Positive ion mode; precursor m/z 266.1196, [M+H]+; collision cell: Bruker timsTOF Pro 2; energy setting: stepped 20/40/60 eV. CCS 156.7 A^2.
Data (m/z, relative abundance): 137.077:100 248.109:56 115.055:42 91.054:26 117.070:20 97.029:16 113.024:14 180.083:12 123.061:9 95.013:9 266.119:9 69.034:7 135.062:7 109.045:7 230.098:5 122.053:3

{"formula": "C14H16FNO3", "smiles": "Cc1cc(F)ccc1CCNC(=O)C1(C(=O)O)CC1"}
